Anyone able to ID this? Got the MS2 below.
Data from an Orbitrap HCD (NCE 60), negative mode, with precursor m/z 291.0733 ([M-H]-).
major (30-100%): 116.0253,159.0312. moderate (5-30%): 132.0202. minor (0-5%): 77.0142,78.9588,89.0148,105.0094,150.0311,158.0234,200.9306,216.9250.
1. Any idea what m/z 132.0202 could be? C6H2N3O-
2. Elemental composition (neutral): C12H12N4O5
3. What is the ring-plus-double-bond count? 9
4. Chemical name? Jaspamycin
5. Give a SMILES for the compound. N#Cc1cn(C2OC(CO)C(O)C2O)c2nc[nH]c(=O)c12
